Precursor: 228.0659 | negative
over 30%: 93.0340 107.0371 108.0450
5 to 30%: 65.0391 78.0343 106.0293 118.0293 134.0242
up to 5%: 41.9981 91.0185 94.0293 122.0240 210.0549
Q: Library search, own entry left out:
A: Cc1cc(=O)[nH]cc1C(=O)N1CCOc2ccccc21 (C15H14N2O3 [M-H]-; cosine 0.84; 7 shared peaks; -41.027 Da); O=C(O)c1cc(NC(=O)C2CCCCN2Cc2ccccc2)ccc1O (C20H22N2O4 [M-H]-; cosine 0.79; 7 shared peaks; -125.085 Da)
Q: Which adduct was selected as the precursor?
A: [M-H]-
Q: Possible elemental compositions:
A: C7H12N5O2P (+1.4 ppm), C13H11NO3 (-3.1 ppm), C5H13ClFN5O2 (-4.4 ppm); 7 CHNOPSFCl formulas within 5 ppm
Q: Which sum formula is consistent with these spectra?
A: C13H11NO3
Q: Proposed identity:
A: osalmid
Q: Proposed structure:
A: O=C(Nc1ccc(O)cc1)c1ccccc1O
Q: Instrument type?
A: Orbitrap ID-X
Q: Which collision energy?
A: NCE 60%
